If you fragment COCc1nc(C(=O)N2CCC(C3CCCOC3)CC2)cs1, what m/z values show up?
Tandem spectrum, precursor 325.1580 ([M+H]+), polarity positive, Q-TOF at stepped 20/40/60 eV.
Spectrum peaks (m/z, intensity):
98.0067	7
126.0015	24
155.0280	2
156.0121	67
168.1389	8
174.0228	3
207.0593	2
293.1324	20
325.1591	100
Collision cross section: 181.5
